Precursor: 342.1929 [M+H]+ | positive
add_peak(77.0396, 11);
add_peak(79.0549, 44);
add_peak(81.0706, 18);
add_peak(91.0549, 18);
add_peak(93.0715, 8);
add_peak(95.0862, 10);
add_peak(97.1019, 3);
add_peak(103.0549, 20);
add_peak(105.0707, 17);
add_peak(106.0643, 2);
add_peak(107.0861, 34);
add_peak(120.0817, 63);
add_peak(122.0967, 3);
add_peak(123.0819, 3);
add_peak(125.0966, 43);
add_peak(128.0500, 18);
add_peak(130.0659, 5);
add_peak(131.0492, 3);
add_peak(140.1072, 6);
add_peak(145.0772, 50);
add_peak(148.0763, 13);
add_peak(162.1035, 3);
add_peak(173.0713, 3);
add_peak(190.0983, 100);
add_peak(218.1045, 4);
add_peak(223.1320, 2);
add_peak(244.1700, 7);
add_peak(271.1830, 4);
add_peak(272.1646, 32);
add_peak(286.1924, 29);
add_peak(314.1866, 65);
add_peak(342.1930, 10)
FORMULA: C18H23N5O2
DIAGNOSTIC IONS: 91.0549 = benzyl/tropylium, 77.0396 = phenyl
SMILES: O=C(NC1CCCC2OCCC12)C(Cc1ccccc1)n1cnnn1
INSTRUMENT: Bruker timsTOF Pro 2
COLLISION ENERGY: stepped 20/40/60 eV
CCS: 184.4
